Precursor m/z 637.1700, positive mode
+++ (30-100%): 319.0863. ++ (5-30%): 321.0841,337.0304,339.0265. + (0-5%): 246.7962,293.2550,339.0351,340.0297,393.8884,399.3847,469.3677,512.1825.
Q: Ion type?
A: [2M+H]+
Q: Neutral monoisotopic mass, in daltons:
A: 318.0805
Q: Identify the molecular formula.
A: C13H19ClN2O3S
Q: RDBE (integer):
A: 5
Q: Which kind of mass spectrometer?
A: Bruker timsTOF Pro 2
Q: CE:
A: 20 eV
Q: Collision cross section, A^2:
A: 230.7
